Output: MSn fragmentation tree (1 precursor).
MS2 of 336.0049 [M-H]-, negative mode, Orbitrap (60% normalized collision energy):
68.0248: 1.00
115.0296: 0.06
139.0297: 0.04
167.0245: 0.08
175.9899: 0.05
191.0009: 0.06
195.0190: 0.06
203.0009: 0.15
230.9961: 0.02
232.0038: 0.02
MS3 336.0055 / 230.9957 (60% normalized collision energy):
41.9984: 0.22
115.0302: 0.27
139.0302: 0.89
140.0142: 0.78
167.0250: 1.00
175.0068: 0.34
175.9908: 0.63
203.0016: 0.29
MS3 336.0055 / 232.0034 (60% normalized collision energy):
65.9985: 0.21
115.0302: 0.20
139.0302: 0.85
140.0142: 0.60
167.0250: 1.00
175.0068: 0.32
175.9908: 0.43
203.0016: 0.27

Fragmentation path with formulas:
C13H8Cl2N5O2-, minus C2H4ClN3 gives C11H4ClN2O2-
Assigned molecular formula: C13H9Cl2N5O2
Can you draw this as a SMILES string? Cc1onc(-c2c(Cl)cccc2Cl)c1C(=O)Nn1cnnc1
